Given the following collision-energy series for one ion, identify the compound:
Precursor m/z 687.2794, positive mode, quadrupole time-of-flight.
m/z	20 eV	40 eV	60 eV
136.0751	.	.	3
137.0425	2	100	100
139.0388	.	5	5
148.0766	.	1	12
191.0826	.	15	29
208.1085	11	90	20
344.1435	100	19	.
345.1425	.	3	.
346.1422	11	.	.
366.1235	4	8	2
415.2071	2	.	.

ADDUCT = [2M+H]+
FRAGMENTS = 208.1085 C10H14N3O2+; 191.0826 C10H11N2O2+; 148.0766 C9H10NO+; 137.0425 C8H9S+
FORMULA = C18H21N3O2S
SMILES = CNC(=O)c1ccc(CNC(=O)NC2CCCc3sccc32)cc1
